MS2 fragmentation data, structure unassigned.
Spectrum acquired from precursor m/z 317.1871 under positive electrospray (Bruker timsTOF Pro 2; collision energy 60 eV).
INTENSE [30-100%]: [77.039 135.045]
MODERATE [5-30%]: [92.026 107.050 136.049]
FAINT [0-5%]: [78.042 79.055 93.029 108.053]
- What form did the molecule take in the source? [M+H]+
- State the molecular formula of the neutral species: C18H24N2O3
- Enter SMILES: COc1ccc(C(=O)NCC(=O)NCCC2=CCCCC2)cc1
